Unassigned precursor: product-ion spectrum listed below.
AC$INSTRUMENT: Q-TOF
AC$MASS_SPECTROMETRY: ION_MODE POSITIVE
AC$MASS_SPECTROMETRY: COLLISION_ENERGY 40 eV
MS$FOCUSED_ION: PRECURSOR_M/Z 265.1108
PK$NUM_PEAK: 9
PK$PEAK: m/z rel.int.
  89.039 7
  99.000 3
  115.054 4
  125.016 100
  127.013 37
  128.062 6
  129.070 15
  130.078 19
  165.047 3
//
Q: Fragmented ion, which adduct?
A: [M+H]+
Q: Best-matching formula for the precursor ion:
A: C14H18ClN2O+
Q: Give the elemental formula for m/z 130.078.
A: C10H10+
Q: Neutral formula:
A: C14H17ClN2O
Q: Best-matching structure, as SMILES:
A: O=C(NC1CC1)N1CC(Cc2ccccc2Cl)C1
